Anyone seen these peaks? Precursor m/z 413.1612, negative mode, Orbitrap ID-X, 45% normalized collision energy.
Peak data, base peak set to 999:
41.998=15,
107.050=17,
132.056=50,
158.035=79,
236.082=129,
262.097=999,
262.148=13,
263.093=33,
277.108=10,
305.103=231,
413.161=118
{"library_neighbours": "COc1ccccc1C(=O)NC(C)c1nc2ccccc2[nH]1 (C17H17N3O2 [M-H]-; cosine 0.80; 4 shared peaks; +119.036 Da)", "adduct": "[M-H]-", "formula": "C24H22N4O3", "fragments": "305.103 C17H13N4O2-, 262.097 C16H12N3O-, 236.082 C14H10N3O-, 158.035 C8H4N3O-, 132.056 C7H6N3-", "smiles": "CC(NC(=O)OCc1ccccc1)c1ccc(C(=O)Nc2ccnc3[nH]ccc23)cc1"}
